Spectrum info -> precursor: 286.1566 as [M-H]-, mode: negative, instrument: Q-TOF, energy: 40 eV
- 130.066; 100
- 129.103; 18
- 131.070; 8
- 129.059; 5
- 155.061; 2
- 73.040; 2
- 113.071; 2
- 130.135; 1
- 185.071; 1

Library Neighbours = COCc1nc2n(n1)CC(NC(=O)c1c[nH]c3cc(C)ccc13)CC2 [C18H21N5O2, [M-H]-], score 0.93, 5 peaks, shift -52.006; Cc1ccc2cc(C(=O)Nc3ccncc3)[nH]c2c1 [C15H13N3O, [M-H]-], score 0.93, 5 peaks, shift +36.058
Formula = C16H21N3O2
Smiles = Cc1[nH]c2ccccc2c1C(=O)NCC(=O)NC(C)(C)C
